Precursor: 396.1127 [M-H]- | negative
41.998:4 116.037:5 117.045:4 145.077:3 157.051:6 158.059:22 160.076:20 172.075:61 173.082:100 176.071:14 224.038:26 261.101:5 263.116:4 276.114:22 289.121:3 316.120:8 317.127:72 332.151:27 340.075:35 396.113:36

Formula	C19H19N5O3S
Fragments	224.038 C10H10NO3S-, 173.082 C9H9N4-, 160.076 C10H10NO-
Rdbe	13
Smiles	Cn1cnnc1-c1ccc(NS(=O)(=O)c2ccc(N3CCCC3=O)cc2)cc1
Name	N-[4-(4-methyl-4H-1,2,4-triazol-3-yl)phenyl]-4-(2-oxopyrrolidin-1-yl)benzenesulfonamide
Instrument	Orbitrap ID-X
Collision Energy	60% (normalized)
